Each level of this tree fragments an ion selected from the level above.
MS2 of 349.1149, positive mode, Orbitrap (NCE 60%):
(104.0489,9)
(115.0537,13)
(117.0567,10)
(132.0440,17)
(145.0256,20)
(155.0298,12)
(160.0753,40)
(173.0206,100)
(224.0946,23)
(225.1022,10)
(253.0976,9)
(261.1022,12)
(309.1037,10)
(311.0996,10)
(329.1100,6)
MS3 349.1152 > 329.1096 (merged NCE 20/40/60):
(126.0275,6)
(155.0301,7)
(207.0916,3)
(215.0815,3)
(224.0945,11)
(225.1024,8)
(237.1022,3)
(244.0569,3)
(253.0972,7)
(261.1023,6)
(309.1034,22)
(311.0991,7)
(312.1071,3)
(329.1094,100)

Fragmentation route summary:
C18H16F3N2O2+ -(FH)-> C18H15F2N2O2+
ADDUCT: [M+H]+
FORMULA: C18H15F3N2O2
SMILES: c1cc(NC(=O)c2ccc(C(F)(F)F)cc2)cc(N2CCCC2=O)c1
